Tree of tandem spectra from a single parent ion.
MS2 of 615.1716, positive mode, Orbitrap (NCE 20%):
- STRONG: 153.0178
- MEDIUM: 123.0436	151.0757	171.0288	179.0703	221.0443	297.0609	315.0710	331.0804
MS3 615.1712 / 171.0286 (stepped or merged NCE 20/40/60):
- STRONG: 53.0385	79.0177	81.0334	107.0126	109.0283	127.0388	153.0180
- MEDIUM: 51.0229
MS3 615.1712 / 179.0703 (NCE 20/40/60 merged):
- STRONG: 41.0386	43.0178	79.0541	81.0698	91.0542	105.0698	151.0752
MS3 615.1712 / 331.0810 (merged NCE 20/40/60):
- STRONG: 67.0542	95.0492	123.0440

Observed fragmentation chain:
C30H31O14+, minus C23H24O9 gives C7H7O5+
C30H31O14+, minus C20H20O11 gives C10H11O3+
C30H31O14+, minus C13H16O7 gives C17H15O7+
Q: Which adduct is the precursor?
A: [M+H-H2O]+
Q: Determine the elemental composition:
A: C30H32O15
Q: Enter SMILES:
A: CC12CC3(O)OC(O1)C1(COC(=O)c4ccccc4)C3CC21OC1OC(COC(=O)c2cc(O)c(O)c(O)c2)C(O)C(O)C1O
Q: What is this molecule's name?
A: galloylpaeoniflorin
Q: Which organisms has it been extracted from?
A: Paeonia lactiflora, Paeonia suffruticosa, Paeonia veitchii, Paeonia tenuifolia and 1 more
